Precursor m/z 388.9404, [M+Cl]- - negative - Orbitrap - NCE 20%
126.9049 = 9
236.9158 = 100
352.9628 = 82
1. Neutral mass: 353.9713
2. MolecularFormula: C9H11IN2O5
3. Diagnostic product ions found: 126.9049 = iodide
4. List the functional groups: alcohol, pyrimidine
5. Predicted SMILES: O=c1[nH]c(=O)n(C2CC(O)C(CO)O2)cc1I
6. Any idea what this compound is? idoxuridine
